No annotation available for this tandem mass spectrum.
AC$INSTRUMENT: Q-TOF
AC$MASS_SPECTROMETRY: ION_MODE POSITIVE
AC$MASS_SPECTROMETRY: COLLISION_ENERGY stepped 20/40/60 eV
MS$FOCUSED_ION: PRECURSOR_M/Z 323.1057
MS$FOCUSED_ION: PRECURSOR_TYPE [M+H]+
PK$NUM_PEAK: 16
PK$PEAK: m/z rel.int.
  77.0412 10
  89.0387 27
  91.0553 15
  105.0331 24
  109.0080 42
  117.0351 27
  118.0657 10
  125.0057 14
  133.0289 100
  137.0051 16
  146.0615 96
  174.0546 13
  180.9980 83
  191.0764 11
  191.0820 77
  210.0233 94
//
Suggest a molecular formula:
C15H18N2O4S
Structure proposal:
NC(=O)CN(C1CCCC1)S(=O)(=O)c1cc2ccccc2o1
